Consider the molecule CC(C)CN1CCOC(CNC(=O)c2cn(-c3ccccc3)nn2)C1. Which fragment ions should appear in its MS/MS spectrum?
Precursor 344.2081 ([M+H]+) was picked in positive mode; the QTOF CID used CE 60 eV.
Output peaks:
72.081 30
77.039 559
89.039 251
91.055 162
93.058 80
98.061 146
100.076 50
104.050 129
106.066 165
114.092 93
116.050 868
118.066 230
120.082 28
130.065 35
144.045 999
146.061 76
Collision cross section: 193.9
